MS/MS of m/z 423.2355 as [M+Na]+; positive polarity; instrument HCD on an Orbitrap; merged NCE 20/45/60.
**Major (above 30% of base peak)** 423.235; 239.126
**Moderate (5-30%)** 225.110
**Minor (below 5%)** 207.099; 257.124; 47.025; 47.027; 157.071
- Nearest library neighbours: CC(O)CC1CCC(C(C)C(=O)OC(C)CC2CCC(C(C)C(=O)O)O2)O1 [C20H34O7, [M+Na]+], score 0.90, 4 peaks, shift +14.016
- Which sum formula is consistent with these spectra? C21H36O7
- Predicted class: Organic acids and derivatives > Carboxylic acids and derivatives > Dicarboxylic acids and derivatives
- Structural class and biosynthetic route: Polyketides / Polyethers / Macrotetrolides
- Can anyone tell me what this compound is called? Bonactin
- Compound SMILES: CCC(O)CC1CCC(C(C)C(=O)OC(C)CC2CCC(C(C)C(=O)O)O2)O1
- What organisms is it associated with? Streptomyces griseus
